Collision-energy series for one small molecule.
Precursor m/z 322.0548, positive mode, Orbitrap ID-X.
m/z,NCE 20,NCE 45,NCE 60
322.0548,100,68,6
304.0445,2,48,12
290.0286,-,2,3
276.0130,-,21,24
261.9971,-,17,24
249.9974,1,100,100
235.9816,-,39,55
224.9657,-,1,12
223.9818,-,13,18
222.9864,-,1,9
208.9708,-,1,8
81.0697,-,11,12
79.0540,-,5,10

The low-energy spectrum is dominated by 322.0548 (C14H17BrN3O+), the high-energy spectrum by 249.9974 (C10H9BrN3+).
{"adduct": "[M+H]+", "fragments": "304.0445 C14H15BrN3+; 276.0130 C12H11BrN3+; 261.9971 C11H9BrN3+; 249.9974 C10H9BrN3+; 235.9816 C9H7BrN3+; 223.9818 C8H7BrN3+; 81.0697 C6H9+; 79.0540 C6H7+", "formula": "C14H16BrN3O", "smiles": "OCC1CCCN(c2ncc3cc(Br)ccc3n2)C1"}
